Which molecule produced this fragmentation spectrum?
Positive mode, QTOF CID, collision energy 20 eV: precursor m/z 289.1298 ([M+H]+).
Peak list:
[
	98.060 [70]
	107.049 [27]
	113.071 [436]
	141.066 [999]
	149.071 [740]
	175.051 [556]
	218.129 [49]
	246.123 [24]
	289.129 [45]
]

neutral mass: 288.1222
precursor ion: C14H17N4O3+
fragments: 218.129 C12H16N3O+; 175.051 C9H7N2O2+; 149.071 C8H9N2O+; 113.071 C5H9N2O+; 98.060 C5H8NO+
formula: C14H16N4O3
rdbe: 9
groups: lactam; methoxy; aniline nitrogen; benzene ring
smiles: COc1cccc(-c2noc(NC3CCN(C)C3=O)n2)c1
name: 3-{[3-(3-methoxyphenyl)-1,2,4-oxadiazol-5-yl]amino}-1-methylpyrrolidin-2-one
